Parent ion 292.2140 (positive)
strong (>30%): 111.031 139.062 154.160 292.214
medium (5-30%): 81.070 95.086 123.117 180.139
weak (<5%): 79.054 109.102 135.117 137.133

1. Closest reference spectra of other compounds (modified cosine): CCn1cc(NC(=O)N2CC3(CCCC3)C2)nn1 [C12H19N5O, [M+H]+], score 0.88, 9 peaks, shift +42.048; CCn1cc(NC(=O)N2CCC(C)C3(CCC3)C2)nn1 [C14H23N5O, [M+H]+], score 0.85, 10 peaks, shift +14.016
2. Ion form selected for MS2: [M+H]+
3. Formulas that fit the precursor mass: C12H26FN5O2 (-1.1 ppm), C15H25N5O (+2.8 ppm), C14H30ClN3O (-3.5 ppm), C15H33NS2 (+4.4 ppm), C14H29NO5 (+7.4 ppm); 7 CHNOPSFCl formulas within 10 ppm
4. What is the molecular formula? C15H25N5O
5. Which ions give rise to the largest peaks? 180.139 C11H18NO+; 154.160 C10H20N+; 139.062 C5H7N4O+; 111.031 C3H3N4O+; 95.086 C7H11+
6. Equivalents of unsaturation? 6
7. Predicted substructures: urea, piperidine
8. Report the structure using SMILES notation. CCn1cc(NC(=O)N2CC3CCC(C)(C2)C3(C)C)nn1
9. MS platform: Bruker timsTOF Pro 2
10. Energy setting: 20/40/60 eV combined
11. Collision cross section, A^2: 175.7
